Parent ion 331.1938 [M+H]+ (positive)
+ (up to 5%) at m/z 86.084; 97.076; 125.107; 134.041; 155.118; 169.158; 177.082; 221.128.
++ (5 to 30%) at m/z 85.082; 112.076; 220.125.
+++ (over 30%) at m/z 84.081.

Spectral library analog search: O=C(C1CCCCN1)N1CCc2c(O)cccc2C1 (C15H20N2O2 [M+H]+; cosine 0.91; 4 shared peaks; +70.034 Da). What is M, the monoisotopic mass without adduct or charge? 330.1856. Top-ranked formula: C18H23FN4O. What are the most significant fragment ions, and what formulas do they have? 220.125 C12H15FN3+; 134.041 C8H5FN+; 112.076 C6H10NO+; 84.081 C5H10N+. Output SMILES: C1CN(C2CCCCNC2=O)CCN1Cc1ccc(C#N)c(F)c1. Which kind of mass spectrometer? Bruker timsTOF Pro 2. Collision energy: 40 eV. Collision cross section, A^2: 185.6.
